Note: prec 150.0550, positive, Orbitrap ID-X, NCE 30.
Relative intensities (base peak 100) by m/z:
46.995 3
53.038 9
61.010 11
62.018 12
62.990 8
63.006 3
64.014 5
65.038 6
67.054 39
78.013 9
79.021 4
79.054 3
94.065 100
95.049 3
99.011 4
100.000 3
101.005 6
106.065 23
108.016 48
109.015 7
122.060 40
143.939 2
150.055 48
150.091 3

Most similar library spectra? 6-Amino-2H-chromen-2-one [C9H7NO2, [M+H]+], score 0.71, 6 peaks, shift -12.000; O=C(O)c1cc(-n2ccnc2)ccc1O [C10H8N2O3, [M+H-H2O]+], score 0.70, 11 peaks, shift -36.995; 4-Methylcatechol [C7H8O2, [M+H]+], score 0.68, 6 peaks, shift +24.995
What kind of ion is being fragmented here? [M+H-H2O]+
Predicted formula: C8H9NO3
Which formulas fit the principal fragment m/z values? 122.060 C7H8NO+, 106.065 C7H8N+, 94.065 C6H8N+
rdbe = 5
Q: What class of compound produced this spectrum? Pyridines and derivatives / Pyridine carboxaldehydes
Anyone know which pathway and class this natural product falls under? Alkaloids / Nicotinic acid alkaloids / Pyridine alkaloids
State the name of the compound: pyridoxal
What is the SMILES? Cc1ncc(CO)c(C=O)c1O
Found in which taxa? Homo sapiens
